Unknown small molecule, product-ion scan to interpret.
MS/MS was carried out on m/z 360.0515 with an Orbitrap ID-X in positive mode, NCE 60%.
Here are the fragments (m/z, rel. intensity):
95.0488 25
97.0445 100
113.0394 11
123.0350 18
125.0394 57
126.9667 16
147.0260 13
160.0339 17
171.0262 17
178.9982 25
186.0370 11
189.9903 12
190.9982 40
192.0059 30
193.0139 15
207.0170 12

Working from [M+H-H2O]+: M = 360.0515 + 17.0033 = 377.0548 Da.
5 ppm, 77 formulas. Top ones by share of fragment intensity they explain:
C15H14F3NO5S +0.8 ppm, 96%
C11H13F2N7O2S2 +2.0 ppm, 96%
C18H16FNO3S2 -2.1 ppm, 100%
C9H18F2N5O3PS2 -2.4 ppm, 100%
Fragment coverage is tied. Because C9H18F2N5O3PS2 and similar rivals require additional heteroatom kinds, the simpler C18H16FNO3S2 is chosen (-2.1 ppm; RDBE 11).
Candidate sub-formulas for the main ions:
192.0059 C10H8S2+, loss of C8H7FNO2
190.9982 C10H7S2+, loss of C8H8FNO2
178.9982 C9H7S2+, loss of C9H8FNO2
125.0394 C7H6FO+, loss of C11H9NOS2
97.0445 C6H6F+, loss of C12H9NO2S2
Fragment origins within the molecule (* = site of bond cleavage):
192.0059 *CC(*)c1ccc(-c2cccs2)s1
190.9982 *CC(*)c1ccc(-c2cccs2)s1
178.9982 *C(*)c1ccc(-c2cccs2)s1
125.0394 *COc1ccccc1F
It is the C18H16FNO3S2 compound drawn as O=C(COc1ccccc1F)NCC(O)c1ccc(-c2cccs2)s1.
